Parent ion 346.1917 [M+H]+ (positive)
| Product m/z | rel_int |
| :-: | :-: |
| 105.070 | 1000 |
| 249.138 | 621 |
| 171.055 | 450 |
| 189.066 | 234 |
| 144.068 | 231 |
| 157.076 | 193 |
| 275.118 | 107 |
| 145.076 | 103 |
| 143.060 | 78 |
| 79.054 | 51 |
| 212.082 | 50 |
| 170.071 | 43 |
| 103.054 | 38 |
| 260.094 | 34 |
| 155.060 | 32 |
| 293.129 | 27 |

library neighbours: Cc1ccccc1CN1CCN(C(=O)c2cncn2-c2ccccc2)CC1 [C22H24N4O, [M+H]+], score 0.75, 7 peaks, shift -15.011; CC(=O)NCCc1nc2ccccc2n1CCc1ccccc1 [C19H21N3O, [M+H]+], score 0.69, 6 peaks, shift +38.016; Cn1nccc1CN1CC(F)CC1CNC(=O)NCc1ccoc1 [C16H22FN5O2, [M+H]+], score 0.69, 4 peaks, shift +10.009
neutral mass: 345.1841
candidate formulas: C16H28ClF4N (-0.6 ppm), C22H23N3O (+0.9 ppm), C12H21F2N9O (+2.1 ppm), C11H26ClF2N7O (-3.2 ppm); 19 CHNOPSFCl formulas within 5 ppm
formula: C22H23N3O
fragments: 275.118 C18H15N2O+, 249.138 C17H17N2+, 171.055 C10H7N2O+, 157.076 C10H9N2+, 145.076 C9H9N2+, 144.068 C9H8N2+, 143.060 C9H7N2+, 105.070 C8H9+
name: N-(CYCLOPROPYLMETHYL)-1-[(2-METHYLPHENYL)METHYL]-4-(PYRIDIN-4-YL)-1H-PYRROLE-2-CARBOXAMIDE
smiles: Cc1ccccc1Cn1cc(-c2ccncc2)cc1C(=O)NCC1CC1
instrument: Orbitrap ID-X
collision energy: NCE 60%
